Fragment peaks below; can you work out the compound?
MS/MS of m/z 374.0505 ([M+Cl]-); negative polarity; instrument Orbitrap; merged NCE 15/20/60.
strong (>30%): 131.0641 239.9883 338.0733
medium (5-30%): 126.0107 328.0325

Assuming [M+Cl]-, subtracting the adduct gives 374.0505 - 34.9694 = 339.0811 Da for the neutral.
The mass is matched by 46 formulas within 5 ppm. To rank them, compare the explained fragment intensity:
C15H18ClN3O2S +0.8 ppm, 70%
C13H11F6N3O +1.4 ppm, 70%
C11H8F3N9O +2.1 ppm, 70%
Coverage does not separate C15H18ClN3O2S from C13H11F6N3O; the formula is C15H18ClN3O2S (+0.8 ppm, RDBE 8).
Fragments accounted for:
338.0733 C15H17ClN3O2S-, loss of hydrogen chloride (ClH)
239.9883 C10H7ClNO2S-, loss of C5H11ClN2
Note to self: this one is CCN=C1SC(C(=O)Nc2ccc(Cl)cc2)CC(=O)N1CC, C15H18ClN3O2S.
